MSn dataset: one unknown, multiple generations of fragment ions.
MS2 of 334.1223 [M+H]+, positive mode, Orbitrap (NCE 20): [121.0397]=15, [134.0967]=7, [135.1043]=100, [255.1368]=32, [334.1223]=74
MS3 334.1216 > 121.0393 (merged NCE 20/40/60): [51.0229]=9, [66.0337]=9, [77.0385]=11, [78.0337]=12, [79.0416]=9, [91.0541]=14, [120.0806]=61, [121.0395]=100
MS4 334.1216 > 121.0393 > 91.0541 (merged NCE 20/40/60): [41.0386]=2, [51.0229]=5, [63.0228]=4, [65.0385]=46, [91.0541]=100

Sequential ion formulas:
C16H20N3O3S+ -(C10H15NO2S)-> C6H5N2O+
Question: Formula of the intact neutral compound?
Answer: C16H19N3O3S
Question: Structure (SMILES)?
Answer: Cc1ccc(C)c(N(CC(=O)Nc2cccnc2)S(C)(=O)=O)c1
